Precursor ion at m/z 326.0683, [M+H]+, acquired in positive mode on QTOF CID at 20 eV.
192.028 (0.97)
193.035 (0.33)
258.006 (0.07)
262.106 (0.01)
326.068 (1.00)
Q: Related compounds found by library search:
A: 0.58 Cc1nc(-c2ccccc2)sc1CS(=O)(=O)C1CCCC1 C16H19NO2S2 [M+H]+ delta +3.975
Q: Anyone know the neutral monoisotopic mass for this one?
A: 325.0606
Q: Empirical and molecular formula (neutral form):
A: C15H16FNO2S2
Q: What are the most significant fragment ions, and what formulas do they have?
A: 258.006 C10H9FNO2S2+, 192.028 C10H7FNS+
Q: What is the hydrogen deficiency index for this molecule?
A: 8
Q: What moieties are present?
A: sulfone, benzene ring, thiazole, aryl fluoride
Q: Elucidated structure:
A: O=S(=O)(Cc1csc(-c2ccccc2F)n1)C1CCCC1
